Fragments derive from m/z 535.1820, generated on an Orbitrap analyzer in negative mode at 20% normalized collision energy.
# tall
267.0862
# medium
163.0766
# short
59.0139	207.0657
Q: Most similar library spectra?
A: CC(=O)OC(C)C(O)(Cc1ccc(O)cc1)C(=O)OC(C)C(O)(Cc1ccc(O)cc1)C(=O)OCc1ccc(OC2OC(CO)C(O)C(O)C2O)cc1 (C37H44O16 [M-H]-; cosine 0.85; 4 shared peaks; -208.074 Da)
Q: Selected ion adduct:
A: [M-H]-
Q: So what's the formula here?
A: C26H32O12
Q: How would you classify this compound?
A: Organooxygen compounds / Carbohydrates and carbohydrate conjugates
Q: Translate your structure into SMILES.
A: CC(=O)OC(C)C(O)(Cc1ccc(O)cc1)C(=O)OCc1ccc(OC2OC(CO)C(O)C(O)C2O)cc1
